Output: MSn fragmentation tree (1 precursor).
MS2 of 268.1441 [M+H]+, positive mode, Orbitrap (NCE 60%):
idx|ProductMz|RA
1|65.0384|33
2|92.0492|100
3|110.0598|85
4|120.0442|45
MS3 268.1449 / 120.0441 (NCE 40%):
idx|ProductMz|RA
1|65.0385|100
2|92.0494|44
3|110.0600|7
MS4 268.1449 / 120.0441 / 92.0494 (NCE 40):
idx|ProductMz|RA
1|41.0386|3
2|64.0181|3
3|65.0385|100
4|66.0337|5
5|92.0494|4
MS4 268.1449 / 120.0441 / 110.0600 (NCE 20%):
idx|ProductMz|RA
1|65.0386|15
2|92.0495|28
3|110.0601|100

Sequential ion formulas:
C16H18N3O+, minus C9H12N2 gives C7H6NO+, minus CO gives C6H6N+
1. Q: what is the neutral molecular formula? C16H17N3O
2. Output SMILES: Cc1cncc(C(=O)NC2Cc3ccccc3C2N)c1
